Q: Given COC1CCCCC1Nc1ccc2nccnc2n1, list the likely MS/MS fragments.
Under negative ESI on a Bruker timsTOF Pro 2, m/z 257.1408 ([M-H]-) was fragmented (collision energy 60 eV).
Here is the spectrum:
mz	relative abundance	annotation
89.013	8
116.026	21
118.041	9
132.044	6
142.043	6
144.056	100	C8H6N3-
144.061	25
145.051	63	C7H5N4-
155.049	9
170.071	21	C10H8N3-
195.070	7
Ion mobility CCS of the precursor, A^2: 162.8
